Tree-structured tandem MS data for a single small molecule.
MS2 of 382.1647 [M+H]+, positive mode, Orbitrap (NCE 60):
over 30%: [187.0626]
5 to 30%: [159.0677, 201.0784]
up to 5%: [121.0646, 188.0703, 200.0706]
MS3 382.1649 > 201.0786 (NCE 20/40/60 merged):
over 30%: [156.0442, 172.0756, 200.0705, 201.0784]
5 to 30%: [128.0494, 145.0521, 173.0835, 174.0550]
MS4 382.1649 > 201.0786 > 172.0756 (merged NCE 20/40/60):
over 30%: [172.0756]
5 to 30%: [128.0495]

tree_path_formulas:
C22H24NO5+ -(C10H13O3)-> C12H11NO2+ -(CHO)-> C11H10NO+
Formula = C22H23NO5
Smiles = c1(C(=O)COc2cccc3c(=O)n(CCOCC)ccc23)ccc(OC)cc1
